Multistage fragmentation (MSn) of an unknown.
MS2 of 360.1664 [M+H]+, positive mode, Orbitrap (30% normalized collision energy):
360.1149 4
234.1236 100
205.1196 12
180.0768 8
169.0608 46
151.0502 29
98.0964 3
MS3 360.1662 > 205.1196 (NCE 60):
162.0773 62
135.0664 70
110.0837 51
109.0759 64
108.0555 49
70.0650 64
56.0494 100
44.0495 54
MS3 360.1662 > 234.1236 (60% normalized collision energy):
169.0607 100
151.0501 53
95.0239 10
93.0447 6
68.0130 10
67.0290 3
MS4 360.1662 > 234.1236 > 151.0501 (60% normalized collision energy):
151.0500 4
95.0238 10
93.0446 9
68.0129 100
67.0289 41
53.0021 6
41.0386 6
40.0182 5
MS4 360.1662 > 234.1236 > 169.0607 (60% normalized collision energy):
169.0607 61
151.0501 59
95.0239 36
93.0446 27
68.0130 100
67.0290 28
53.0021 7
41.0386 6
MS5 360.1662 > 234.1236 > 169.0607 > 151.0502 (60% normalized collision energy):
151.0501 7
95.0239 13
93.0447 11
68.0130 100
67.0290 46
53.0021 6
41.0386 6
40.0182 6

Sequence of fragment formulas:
C17H22N5O4+ -(C5H6N2O2)-> C12H16N3O2+ -(C5H9N)-> C7H7N2O2+
FORMULA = C17H21N5O4
SMILES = N1(C(=O)c2cc3n(n2)CCCO3)CCCC(Oc2cncc(OC)n2)C1
